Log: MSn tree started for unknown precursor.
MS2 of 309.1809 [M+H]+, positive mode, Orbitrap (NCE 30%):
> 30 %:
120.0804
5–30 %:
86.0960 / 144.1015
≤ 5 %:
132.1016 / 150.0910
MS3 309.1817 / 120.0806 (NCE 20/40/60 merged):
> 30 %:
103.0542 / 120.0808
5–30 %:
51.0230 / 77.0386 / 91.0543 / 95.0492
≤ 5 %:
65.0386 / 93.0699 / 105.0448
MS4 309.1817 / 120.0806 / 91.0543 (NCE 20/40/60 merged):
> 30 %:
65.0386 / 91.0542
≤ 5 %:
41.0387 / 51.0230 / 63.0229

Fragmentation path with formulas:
C16H25N2O4+, minus C8H15NO4 gives C8H10N+, minus CH3N gives C7H7+
Question: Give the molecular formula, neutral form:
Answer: C16H24N2O4
Question: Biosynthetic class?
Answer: Amino acids and Peptides / Small peptides / Dipeptides
Question: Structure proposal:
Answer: CC(C)CC(NC(=O)C(O)C(N)Cc1ccccc1)C(=O)O
Question: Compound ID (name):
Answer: Bestatin
Question: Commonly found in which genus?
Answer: Streptomyces
